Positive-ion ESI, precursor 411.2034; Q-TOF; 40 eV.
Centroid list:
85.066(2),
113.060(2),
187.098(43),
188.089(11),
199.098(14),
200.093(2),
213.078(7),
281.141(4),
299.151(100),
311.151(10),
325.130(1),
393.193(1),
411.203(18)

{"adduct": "[M+H]+", "neutral_mass": "410.1954", "precursor_ion": "C22H27N4O4+", "fragments": "311.151 C17H19N4O2+; 299.151 C16H19N4O2+; 213.078 C11H9N4O+; 199.098 C11H11N4+; 187.098 C10H11N4+", "formula": "C22H26N4O4", "rdbe": "12", "groups": "amide; benzene ring; pyrimidine", "smiles": "N(C(=O)C1CCCOC1)c1cc(NC(=O)C2CCCOC2)nc(-c2ccccc2)n1"}
